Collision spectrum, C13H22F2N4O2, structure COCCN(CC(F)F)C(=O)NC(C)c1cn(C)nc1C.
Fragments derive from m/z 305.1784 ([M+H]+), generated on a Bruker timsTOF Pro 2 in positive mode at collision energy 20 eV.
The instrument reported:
[
97.0767 -> 21
123.0922 -> 100
138.0732 -> 5
140.0886 -> 5
166.0678 -> 53
166.0981 -> 21
209.1102 -> 10
305.1786 -> 43
]
CCS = 169.5
